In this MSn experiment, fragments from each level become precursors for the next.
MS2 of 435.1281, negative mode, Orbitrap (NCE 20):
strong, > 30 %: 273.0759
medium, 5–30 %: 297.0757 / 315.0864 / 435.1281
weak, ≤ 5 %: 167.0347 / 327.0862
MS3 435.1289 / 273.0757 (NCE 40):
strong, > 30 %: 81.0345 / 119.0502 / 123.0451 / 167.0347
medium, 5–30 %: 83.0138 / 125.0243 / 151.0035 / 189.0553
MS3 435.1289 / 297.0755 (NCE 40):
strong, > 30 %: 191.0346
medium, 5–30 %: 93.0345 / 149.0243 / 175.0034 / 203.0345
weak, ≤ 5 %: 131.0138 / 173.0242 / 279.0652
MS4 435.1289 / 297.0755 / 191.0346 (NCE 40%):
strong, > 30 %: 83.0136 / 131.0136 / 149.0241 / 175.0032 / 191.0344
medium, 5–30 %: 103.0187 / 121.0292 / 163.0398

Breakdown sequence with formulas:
C21H23O10-, minus C6H10O5 gives C15H13O5-
C21H23O10-, minus C4H10O5 gives C17H13O5-, minus C7H6O gives C10H7O4-
Question: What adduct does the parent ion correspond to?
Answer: [M-H]-
Question: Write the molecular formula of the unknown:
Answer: C21H24O10
Question: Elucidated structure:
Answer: O=C(CCc1ccc(O)cc1)c1c(O)cc(OC2OC(CO)C(O)C(O)C2O)cc1O
Question: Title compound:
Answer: Trilobatin
